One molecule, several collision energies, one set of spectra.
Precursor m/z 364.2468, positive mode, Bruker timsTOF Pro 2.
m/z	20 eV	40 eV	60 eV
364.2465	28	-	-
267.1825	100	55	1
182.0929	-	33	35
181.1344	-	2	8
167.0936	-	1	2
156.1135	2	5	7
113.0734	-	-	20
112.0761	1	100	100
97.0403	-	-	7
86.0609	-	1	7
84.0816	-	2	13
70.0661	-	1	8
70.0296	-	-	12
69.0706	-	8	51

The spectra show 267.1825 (C13H23N4O2+) as the strongest signal at low energy, with 112.0761 (C6H10NO+) taking its place at high energy.
{"adduct": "[M+H]+", "formula": "C17H29N7O2", "name": "N-[2-(3-ethyl-4H-1,2,4-triazol-4-yl)ethyl]-4-(piperidine-1-carbonyl)piperazine-1-carboxamide", "smiles": "CCc1nncn1CCNC(=O)N1CCN(C(=O)N2CCCCC2)CC1"}
